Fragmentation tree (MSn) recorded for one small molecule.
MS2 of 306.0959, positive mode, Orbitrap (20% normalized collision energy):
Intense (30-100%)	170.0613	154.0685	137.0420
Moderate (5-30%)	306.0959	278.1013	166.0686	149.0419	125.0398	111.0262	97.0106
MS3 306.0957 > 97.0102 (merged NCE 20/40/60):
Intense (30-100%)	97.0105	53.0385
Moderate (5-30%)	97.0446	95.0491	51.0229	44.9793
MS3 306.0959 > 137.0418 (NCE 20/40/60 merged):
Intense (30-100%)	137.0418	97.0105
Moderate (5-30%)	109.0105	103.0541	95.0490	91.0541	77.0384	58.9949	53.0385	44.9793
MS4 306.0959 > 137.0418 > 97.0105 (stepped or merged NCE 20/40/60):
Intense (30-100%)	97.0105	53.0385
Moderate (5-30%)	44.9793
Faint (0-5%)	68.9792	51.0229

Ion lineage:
C16H17FNO2S+ -(C11H12FNO2)-> C5H5S+
C16H17FNO2S+ -(C8H8FNO2)-> C8H9S+ -(C3H4)-> C5H5S+
ADDUCT: [M+H]+
FORMULA: C16H16FNO2S
SMILES: O=C(COc1ccccc1F)NCC1(c2cccs2)CC1
